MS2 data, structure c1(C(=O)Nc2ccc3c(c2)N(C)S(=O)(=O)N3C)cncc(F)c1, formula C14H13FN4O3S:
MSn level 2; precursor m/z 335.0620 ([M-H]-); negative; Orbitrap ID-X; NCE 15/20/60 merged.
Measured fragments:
MZ | rel_int
41.998 | 0.03
50.003 | 0.03
76.019 | 0.05
96.025 | 0.59
146.072 | 0.03
158.036 | 0.06
172.052 | 0.08
255.069 | 0.06
271.100 | 1.00
335.062 | 0.06
